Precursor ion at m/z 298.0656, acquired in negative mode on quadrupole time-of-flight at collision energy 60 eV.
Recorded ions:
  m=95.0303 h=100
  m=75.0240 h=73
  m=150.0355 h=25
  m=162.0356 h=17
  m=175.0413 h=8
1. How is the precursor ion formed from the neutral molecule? [M-H]-
2. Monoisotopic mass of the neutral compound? 299.0724
3. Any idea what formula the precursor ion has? C14H14ClFNO3-
4. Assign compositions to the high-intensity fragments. 162.0356 C9H5FNO-, 150.0355 C8H5FNO-, 95.0303 C6H4F-, 75.0240 C6H3-
5. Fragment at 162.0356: C9H5FNO-
6. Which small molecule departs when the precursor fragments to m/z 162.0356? C5H9ClO2
7. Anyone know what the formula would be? C14H15ClFNO3
8. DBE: 7
9. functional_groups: carboxylic acid, amide, benzene ring, aryl fluoride, aryl chloride
10. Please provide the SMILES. O=C(NC1(C(=O)O)CCCCC1)c1cccc(F)c1Cl
